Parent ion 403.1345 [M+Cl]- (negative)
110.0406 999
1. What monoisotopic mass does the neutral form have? 368.1649
2. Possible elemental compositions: C14H29ClN4O3S (+0.6 ppm), C20H21FN4O2 (+0.7 ppm), C20H29FOS2 (+1.9 ppm); 37 CHNOPSFCl formulas within 5 ppm
3. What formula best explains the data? C20H21FN4O2
4. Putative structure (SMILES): O=C(N1CCC(NC(=O)Nc2ccc(F)cc2)C1)N1CCc2ccccc21
5. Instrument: Orbitrap ID-X
6. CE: NCE 60
